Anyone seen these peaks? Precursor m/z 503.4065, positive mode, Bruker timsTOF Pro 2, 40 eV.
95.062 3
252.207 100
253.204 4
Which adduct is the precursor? [2M+H]+
Deduce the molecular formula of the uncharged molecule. C14H25N3O
Which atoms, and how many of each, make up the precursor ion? C28H51N6O2+
From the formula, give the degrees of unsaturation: 4
Structure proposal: c1(C)[nH]nc(C)c1NC(=O)CC(CC)CCCC
